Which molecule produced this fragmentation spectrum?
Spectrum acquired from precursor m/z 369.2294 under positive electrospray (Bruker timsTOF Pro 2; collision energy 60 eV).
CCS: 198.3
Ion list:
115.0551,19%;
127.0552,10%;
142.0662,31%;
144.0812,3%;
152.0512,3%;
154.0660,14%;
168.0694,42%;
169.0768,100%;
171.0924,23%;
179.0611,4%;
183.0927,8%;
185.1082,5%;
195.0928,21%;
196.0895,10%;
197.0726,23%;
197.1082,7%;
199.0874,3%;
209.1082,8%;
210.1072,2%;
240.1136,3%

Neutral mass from [M+H]+: 369.2294 - 1.0073 = 368.2221 Da.
40 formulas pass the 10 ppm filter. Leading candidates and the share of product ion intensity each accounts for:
C21H28N4O2 +2.4 ppm, 99%
C26H28N2 -8.5 ppm, 88%
C17H24N10 +9.7 ppm, 90%
Annotation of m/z 197.0726 as C12H9N2O+ requires C21H28N4O2; C17H24N10 cannot supply it.
C21H28N4O2 is favoured by the fragmentation data (+2.4 ppm; RDBE 10).
Interpreting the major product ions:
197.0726 C12H9N2O+, loss of C9H20N2O
195.0928 C13H11N2+, loss of C8H18N2O2
171.0924 C11H11N2+, loss of C10H18N2O2
169.0768 C11H9N2+, loss of C10H20N2O2
168.0694 C11H8N2+, loss of C10H21N2O2
Bond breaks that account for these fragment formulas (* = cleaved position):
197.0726 *C(=O)c1ccnc(-c2ccccc2)c1N
171.0924 *c1ccnc(-c2ccccc2)c1N
169.0768 *c1ccnc(-c2ccccc2)c1N
168.0694 *c1ccnc(-c2ccccc2)c1N
These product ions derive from CC1CN(CC(C)(C)O)CCN1C(=O)c1ccnc(-c2ccccc2)c1N, molecular formula C21H28N4O2.
